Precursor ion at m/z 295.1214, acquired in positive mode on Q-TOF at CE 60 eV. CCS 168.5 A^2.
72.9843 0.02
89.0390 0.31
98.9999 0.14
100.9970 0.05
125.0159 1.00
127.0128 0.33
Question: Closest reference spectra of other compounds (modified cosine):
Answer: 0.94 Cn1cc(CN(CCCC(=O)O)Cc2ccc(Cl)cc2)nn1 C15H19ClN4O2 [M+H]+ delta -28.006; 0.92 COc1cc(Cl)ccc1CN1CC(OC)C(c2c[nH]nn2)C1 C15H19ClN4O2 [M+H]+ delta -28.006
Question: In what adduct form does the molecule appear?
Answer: [M+H]+
Question: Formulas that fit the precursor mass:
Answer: C11H20FN2O4P (-1.2 ppm), C15H19ClN2O2 (+2.1 ppm), C13H15F5N2 (-4.8 ppm), C13H23FO2S2 (+6.0 ppm), C16H14N4O2 (+8.3 ppm); 33 CHNOPSFCl formulas within 10 ppm
Question: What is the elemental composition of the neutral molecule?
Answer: C15H19ClN2O2
Question: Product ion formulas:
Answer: 125.0159 C7H6Cl+; 89.0390 C7H5+
Question: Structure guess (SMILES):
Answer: CC(C)NC(=O)C1CC(=O)N(Cc2ccccc2Cl)C1
Question: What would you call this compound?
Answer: 1-[(2-chlorophenyl)methyl]-5-oxo-N-(propan-2-yl)pyrrolidine-3-carboxamide
